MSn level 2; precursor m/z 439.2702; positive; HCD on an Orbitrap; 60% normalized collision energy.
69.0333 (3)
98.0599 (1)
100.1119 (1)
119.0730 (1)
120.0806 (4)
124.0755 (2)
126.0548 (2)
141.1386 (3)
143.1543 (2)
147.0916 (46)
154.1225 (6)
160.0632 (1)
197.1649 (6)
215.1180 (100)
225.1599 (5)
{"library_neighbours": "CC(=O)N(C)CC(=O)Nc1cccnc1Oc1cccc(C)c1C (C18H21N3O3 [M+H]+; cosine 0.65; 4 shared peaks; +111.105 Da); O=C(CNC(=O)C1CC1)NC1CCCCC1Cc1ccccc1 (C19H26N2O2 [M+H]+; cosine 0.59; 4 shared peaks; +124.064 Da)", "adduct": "[M+H]+", "formula": "C25H34N4O3", "fragments": "215.1180 C13H15N2O+, 197.1649 C11H21N2O+, 147.0916 C9H11N2+", "smiles": "CCCCN1CCN(C(=O)C2CC(=O)N(c3ccc4c(c3)CCN4C(=O)C3CC3)C2)CC1", "name": "4-(4-BUTYLPIPERAZINE-1-CARBONYL)-1-(1-CYCLOPROPANECARBONYL-2,3-DIHYDRO-1H-INDOL-5-YL)PYRROLIDIN-2-ONE"}
